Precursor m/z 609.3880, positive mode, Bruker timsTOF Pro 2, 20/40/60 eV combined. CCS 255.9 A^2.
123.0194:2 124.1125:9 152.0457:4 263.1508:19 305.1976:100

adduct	[2M+H]+
formula	C16H24N4O2
smiles	CC(C)Oc1cnc(C(=O)N2CCC3(CCN(C)C3)C2)cn1
